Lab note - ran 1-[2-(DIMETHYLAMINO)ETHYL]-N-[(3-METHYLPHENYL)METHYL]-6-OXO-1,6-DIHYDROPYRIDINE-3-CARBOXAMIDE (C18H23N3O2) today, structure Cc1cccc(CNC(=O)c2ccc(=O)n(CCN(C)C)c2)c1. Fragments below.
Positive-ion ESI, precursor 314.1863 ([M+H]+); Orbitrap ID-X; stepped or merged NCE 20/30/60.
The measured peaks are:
[72.0807, 25%] <C4H10N+>,[96.0443, 4%] <C5H6NO+>,[105.0698, 22%] <C8H9+>,[106.0286, 3%] <C6H4NO+>,[121.0522, 3%] <C7H7NO+>,[122.0600, 6%] <C7H8NO+>,[138.0550, 2%] <C7H8NO2+>,[150.0549, 32%] <C8H8NO2+>,[177.0659, 3%] <C9H9N2O2+>,[269.1282, 100%] <C16H17N2O2+>,[314.1863, 25%] <C18H24N3O2+>
